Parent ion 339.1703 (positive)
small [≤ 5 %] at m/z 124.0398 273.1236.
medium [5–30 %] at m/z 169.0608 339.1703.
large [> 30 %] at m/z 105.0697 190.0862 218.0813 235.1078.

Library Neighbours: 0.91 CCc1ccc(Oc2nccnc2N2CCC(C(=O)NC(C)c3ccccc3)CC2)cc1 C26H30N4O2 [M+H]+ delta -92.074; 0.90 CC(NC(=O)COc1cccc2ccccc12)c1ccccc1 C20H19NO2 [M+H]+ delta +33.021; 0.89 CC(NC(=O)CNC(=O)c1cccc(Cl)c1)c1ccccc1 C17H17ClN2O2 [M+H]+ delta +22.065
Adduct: [M+H]+
Neutral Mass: 338.1630
Candidate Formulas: C20H22N2O3 (-0.1 ppm), C11H24FN6O3P (-0.4 ppm), C13H28ClN4O2P (-2.4 ppm), C15H22F4N2O2 (+3.8 ppm), C17H29ClF2S (-4.8 ppm); 22 CHNOPSFCl formulas within 5 ppm
Formula: C20H22N2O3
Precursor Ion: C20H23N2O3+
Fragments: 235.1078 C12H15N2O3+, 218.0813 C12H12NO3+, 190.0862 C11H12NO2+, 169.0608 C7H9N2O3+, 105.0697 C8H9+
Smiles: CC(NC(=O)C(C)N1C(=O)C2C3C=CC(C3)C2C1=O)c1ccccc1
Instrument: Orbitrap ID-X
Collision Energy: NCE 20%
